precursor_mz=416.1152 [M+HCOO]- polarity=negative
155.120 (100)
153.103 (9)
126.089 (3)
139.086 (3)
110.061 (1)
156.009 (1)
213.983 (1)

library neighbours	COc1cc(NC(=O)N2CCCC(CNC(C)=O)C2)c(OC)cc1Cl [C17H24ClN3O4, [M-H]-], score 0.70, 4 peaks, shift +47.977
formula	C17H23Cl2N3O2
smiles	CC(=O)NCC1CCCN(C(=O)NC(C)c2cc(Cl)ccc2Cl)C1
instrument	Bruker timsTOF Pro 2
collision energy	60 eV
ccs	195.8
